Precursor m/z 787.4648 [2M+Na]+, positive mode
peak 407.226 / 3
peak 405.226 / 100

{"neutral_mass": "382.2369", "formula": "C22H30N4O2", "precursor_ion": "C44H60N8NaO4+", "instrument": "Bruker timsTOF Pro 2", "collision_energy": "40 eV", "ccs": "282.8"}
